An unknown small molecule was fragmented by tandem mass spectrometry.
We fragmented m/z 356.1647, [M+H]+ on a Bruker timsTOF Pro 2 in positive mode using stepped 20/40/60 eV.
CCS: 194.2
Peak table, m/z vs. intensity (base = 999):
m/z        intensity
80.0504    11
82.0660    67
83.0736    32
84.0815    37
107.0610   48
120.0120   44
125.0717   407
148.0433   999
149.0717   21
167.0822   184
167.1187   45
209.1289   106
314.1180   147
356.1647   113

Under [M+H]+, neutral M equals 356.1647 - 1.0073 = 355.1574 Da.
Considering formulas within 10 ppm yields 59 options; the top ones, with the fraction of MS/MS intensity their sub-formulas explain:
C14H19F2N7O2 +1.7 ppm, 100%
C16H25N3O4S +2.4 ppm, 100%
C17H18FN7O +4.9 ppm, 100%
C16H25N3O4S and C14H19F2N7O2 tie on the fragments. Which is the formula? C16H25N3O4S (+2.4 ppm, RDBE 6).
Given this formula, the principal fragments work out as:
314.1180 C13H20N3O4S+, loss of propene (C3H6)
209.1289 C11H17N2O2+, loss of C5H9NO2S
167.0822 C8H11N2O2+, loss of C8H15NO2S
148.0433 C5H10NO2S+, loss of C11H16N2O2
125.0717 C6H9N2O+, loss of C10H17NO3S
107.0610 C6H7N2+, loss of C10H19NO4S
82.0660 C5H8N+, loss of C11H18N2O4S
Answer: C16H25N3O4S, Cc1cnc(OC(C)C)c(NC(=O)CC2CS(=O)(=O)CCN2C)c1
